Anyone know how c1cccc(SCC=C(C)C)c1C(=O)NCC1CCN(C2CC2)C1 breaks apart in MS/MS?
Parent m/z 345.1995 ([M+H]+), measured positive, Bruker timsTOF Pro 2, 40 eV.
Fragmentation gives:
above 30% of base peak: 137.0061
5-30%: 141.1393; 110.0968; 277.1377; 124.1125; 112.1123; 122.0968; 69.0700; 70.0652; 109.0109; 150.0380; 163.0214; 163.0578
below 5%: 135.0266; 82.0651; 84.0807; 142.1234; 108.0805
